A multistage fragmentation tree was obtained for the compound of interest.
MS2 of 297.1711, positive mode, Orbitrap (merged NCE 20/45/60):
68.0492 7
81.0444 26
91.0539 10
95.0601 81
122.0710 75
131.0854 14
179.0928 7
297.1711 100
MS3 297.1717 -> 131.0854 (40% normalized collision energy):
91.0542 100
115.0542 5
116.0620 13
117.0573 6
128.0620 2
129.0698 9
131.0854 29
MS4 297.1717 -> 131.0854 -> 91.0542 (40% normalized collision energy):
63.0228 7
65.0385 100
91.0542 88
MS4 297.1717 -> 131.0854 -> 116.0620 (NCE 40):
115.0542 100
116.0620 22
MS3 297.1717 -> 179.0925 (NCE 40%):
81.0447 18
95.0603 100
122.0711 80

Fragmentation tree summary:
C17H21N4O+ -(C7H10N4O)-> C10H11+ -(C3H4)-> C7H7+
C17H21N4O+ -(C7H10N4O)-> C10H11+ -(CH3)-> C9H8+
C17H21N4O+ -(C9H10)-> C8H11N4O+
Q: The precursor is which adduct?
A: [M+H]+
Q: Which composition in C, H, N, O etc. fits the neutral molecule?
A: C17H20N4O
Q: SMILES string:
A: CNc1nc(C)cc(C(=O)N2CCC(c3ccccc3)C2)n1
